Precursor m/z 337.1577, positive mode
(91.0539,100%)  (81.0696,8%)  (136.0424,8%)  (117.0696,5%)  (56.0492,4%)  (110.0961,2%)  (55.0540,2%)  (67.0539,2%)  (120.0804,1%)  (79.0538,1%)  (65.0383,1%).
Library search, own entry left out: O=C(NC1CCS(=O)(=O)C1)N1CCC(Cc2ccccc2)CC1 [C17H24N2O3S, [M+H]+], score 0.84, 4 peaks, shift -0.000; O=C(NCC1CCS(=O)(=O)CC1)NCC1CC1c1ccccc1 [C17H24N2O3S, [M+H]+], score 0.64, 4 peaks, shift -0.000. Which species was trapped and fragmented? [M+H]+. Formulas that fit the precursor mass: C17H24N2O3S (-1.0 ppm), C19H25ClO3 (+3.6 ppm), C17H27ClF2S (+4.2 ppm); 24 CHNOPSFCl formulas within 5 ppm. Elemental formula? C17H24N2O3S. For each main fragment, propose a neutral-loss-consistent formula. 136.0424 C4H10NO2S+, 117.0696 C9H9+, 91.0539 C7H7+, 81.0696 C6H9+, 56.0492 C3H6N+. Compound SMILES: O=C(NC(c1ccccc1)C1CCCC1)N1CCS(=O)(=O)CC1. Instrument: Orbitrap ID-X. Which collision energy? NCE 60.
